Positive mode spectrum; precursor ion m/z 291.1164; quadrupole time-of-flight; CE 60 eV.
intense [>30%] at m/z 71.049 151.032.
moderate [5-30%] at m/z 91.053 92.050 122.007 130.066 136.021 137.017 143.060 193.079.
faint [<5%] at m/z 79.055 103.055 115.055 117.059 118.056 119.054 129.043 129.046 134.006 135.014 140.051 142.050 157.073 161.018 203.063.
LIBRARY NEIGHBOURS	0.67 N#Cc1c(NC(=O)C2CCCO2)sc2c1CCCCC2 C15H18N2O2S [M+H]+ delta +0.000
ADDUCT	[M+H]+
FORMULA	C15H18N2O2S
SMILES	CC1CCc2c(sc(NC(=O)C3CCCO3)c2C#N)C1
NAME	N-(3-cyano-6-methyl-4,5,6,7-tetrahydro-1-benzothiophen-2-yl)oxolane-2-carboxamide
